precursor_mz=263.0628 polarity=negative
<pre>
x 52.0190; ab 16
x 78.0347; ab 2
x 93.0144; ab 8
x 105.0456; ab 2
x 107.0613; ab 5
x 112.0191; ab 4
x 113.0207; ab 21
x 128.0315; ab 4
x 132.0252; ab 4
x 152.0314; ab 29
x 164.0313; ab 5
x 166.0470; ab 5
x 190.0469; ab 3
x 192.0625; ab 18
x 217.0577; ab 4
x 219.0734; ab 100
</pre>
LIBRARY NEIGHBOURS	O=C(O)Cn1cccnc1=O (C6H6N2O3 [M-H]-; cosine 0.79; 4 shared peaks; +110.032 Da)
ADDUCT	[M-H]-
FORMULA	C13H10F2N2O2
PRECURSOR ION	C13H9F2N2O2-
NEUTRAL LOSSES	CO2 (carbon dioxide) to 219.0734
SMILES	C1Cc2c(C(=O)O)nn(-c3ccc(F)c(F)c3)c2C1
NAME	1-(3,4-difluorophenyl)-1H,4H,5H,6H-cyclopenta[c]pyrazole-3-carboxylic acid
INSTRUMENT	Orbitrap ID-X, MSn scans merged into one pseudo-MS2
COLLISION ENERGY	NCE 15/20/40/60 merged
